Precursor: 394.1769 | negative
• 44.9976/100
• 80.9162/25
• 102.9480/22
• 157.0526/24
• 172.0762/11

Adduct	[M+HCOO]-
Candidate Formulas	C13H27N5O4S (+0.9 ppm), C21H23N3O2 (-0.9 ppm), C16H26F3N3S (-3.6 ppm), C18H24FN3O3 (-4.2 ppm), C9H26F2N7O3P (-4.5 ppm); 19 CHNOPSFCl formulas within 5 ppm
Formula	C21H23N3O2
Precursor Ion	C22H24N3O4-
Groups	amide; methoxy; benzene ring; pyridine
Name	1-ETHYL-4-(4-METHOXYPHENYL)-N-[1-(PYRIDIN-3-YL)ETHYL]-1H-PYRROLE-2-CARBOXAMIDE
Smiles	CCn1cc(-c2ccc(OC)cc2)cc1C(=O)NC(C)c1cccnc1
Instrument	Orbitrap ID-X
Collision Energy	60% (normalized)
